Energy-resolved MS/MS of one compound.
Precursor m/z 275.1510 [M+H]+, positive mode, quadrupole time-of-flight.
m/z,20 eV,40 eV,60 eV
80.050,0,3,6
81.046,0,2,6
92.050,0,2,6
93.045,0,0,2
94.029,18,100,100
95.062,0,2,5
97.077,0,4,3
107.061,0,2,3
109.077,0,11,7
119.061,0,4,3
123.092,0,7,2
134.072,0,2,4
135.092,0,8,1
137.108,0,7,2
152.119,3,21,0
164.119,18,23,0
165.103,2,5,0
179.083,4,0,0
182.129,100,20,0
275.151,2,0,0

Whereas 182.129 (C9H16N3O+) is the most intense fragment under gentle conditions, 94.029 (C5H4NO+) prevails under harsh ones.
{"fragments": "182.129 C9H16N3O+, 164.119 C9H14N3+, 152.119 C8H14N3+, 109.077 C6H9N2+, 94.029 C5H4NO+", "formula": "C14H18N4O2", "name": "N-[(2R,3S)-2-(1-ethyl-1H-pyrazol-4-yl)oxolan-3-yl]-1H-pyrrole-3-carboxamide", "smiles": "CCn1cc(C2OCCC2NC(=O)c2cc[nH]c2)cn1"}
